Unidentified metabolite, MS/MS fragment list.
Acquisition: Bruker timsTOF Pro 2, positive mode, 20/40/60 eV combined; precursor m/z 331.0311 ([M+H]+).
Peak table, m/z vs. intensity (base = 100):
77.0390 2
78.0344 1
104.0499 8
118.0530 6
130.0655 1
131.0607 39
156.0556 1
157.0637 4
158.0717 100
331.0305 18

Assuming [M+H]+, subtracting the adduct gives 331.0311 - 1.0073 = 330.0238 Da for the neutral.
Elemental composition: C13H11BrN6, +2.9 ppm, RDBE 11.
Annotated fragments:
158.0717 C9H8N3+, loss of C4H4BrN3
157.0637 C9H7N3+, loss of C4H5BrN3
The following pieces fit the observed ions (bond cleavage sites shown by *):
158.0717 *Cc1cccnc1-n1cccn1
157.0637 *Cc1cccnc1-n1cccn1
The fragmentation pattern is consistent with Brc1cncnc1NCc1cccnc1-n1cccn1, formula C13H11BrN6.
